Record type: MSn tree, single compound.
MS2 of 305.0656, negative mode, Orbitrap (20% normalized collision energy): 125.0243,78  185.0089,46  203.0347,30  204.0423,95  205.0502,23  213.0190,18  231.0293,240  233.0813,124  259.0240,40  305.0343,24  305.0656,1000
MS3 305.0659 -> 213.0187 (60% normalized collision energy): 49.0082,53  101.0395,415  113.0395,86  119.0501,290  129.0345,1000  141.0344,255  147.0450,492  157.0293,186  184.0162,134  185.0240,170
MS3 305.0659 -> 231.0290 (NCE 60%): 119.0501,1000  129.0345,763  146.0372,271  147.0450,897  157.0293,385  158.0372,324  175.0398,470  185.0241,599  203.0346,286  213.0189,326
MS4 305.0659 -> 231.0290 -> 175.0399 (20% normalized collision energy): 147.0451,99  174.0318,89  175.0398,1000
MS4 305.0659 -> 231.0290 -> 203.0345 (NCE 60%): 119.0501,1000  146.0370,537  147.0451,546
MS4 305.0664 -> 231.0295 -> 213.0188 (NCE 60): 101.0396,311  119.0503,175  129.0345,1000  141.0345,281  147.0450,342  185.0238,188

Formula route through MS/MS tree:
C15H13O7- -(C3H8O3)-> C12H5O4-
C15H13O7- -(C3H6O2)-> C12H7O5- -(C2O2)-> C10H7O3-
C15H13O7- -(C3H6O2)-> C12H7O5- -(CO)-> C11H7O4-
C15H13O7- -(C3H6O2)-> C12H7O5- -(H2O)-> C12H5O4-
Ionization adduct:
[M-H]-
Q: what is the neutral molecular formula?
C15H14O7
Structure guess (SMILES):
CCOC(=O)c1ccc(CC(=O)c2ccc(O)c(O)c2O)o1
